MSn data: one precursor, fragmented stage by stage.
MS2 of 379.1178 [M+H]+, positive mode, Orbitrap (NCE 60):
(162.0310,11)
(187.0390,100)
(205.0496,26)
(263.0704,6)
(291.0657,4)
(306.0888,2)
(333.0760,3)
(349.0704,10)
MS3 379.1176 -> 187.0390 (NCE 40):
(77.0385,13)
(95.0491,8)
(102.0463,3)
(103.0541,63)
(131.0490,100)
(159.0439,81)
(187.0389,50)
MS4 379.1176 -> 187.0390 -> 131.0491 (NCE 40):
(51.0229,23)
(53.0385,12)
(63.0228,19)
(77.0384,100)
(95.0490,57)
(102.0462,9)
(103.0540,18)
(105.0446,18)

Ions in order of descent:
C22H19O6+ -(C11H12O3)-> C11H7O3+ -(C2O2)-> C9H7O+
1. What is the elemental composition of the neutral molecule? C22H18O6
2. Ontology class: Phenylpropanoids and polyketides > Isoflavonoids
3. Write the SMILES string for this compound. COc1cc2c(cc1-c1coc3c4c(ccc3c1=O)OC(C)(C)C=C4)OCO2
4. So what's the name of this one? Jamaicin
